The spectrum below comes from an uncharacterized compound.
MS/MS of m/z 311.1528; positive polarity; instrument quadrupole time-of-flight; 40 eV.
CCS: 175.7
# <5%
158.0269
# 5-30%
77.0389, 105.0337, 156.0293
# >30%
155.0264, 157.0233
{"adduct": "[M+H]+", "formula": "C16H23ClN2O2", "smiles": "O=C(C)NCC1CCCN(Cc2ccc(OC)c(Cl)c2)C1"}
